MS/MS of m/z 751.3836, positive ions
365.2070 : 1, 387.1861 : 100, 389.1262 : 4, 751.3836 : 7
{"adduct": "[2M+Na]+", "formula": "C20H26F2N2O2", "precursor_ion": "C40H52F4N4NaO4+", "rdbe": "8", "instrument": "Bruker timsTOF Pro 2", "collision_energy": "20 eV", "ccs": "253.9"}
